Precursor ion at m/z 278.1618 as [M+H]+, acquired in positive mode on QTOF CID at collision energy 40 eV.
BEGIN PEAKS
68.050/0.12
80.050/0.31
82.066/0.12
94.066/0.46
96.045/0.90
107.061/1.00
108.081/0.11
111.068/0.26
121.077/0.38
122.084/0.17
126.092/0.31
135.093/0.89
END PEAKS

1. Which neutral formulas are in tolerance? C10H20FN5O3 (-1.8 ppm), C13H19N5O2 (+2.3 ppm), C13H27NOS2 (+4.0 ppm), C12H24ClN3O2 (-4.3 ppm), C8H20ClN9 (+5.4 ppm); 9 CHNOPSFCl formulas within 10 ppm
2. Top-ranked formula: C13H19N5O2
3. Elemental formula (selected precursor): C13H20N5O2+
4. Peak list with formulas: 135.093 C8H11N2+; 121.077 C7H9N2+; 107.061 C6H7N2+; 96.045 C5H6NO+; 94.066 C6H8N+
5. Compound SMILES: C1(c2cn(C)nn2)CN(Cc2cc(C)no2)CC1OC
